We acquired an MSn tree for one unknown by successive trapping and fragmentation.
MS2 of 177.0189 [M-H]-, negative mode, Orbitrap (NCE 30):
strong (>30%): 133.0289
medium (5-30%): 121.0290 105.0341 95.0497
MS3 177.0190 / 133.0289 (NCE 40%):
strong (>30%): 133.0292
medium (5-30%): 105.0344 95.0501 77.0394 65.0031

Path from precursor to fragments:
C9H5O4-, minus CO2 gives C8H5O2-
Formula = C9H6O4
Smiles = c1coc2cc(C(=O)O)cc(O)c12
